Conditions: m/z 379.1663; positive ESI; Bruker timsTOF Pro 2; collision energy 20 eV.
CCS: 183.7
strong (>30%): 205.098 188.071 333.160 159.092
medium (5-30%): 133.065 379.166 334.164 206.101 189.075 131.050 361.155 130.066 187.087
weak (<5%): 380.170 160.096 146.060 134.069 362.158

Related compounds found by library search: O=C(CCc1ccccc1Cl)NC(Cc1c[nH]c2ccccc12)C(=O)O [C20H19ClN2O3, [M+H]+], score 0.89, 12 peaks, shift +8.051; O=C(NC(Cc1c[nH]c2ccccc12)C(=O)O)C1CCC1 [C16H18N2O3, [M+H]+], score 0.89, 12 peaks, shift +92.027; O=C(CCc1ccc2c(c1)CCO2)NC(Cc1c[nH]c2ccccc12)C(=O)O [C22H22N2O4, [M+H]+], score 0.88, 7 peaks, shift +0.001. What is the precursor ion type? [M+H]+. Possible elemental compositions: C16H27ClF4O3 (+1.4 ppm), C22H22N2O4 (+2.8 ppm), C17H20F2N6O2 (-6.8 ppm), C20H21F3N2O2 (+9.3 ppm), C14H21F3N6O3 (-9.8 ppm); 98 CHNOPSFCl formulas within 10 ppm. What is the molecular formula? C22H22N2O4. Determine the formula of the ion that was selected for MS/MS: C22H23N2O4+. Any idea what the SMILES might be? C(C(=O)NC(Cc1c[nH]c2ccccc12)C(=O)O)C1CCOc2ccccc21.
